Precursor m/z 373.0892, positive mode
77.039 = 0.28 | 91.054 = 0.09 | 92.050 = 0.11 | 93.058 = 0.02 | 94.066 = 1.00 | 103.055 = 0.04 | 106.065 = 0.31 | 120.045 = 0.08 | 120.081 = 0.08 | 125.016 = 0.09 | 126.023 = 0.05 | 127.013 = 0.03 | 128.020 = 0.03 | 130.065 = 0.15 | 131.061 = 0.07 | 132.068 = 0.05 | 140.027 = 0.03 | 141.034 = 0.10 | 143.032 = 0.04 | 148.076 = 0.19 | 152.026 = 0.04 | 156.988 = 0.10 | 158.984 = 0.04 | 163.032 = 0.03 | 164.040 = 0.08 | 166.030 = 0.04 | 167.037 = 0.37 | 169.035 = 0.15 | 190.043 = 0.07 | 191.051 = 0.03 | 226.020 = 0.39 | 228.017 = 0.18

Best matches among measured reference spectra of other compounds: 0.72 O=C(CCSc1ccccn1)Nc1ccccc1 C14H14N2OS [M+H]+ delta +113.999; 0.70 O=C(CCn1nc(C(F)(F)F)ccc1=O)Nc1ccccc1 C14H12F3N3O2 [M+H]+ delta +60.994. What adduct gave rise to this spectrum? [M+H]+. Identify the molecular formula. C18H17ClN4OS. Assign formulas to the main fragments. 226.020 C9H9ClN3S+; 106.065 C7H8N+; 94.066 C6H8N+. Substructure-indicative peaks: 125.016 = chlorobenzyl; 77.039 = phenyl. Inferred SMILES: c1(C)ccc(-n2cnnc2SCCC(=O)Nc2ccccc2)cc1Cl. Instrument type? Bruker timsTOF Pro 2. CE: 60 eV. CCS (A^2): 193.2.
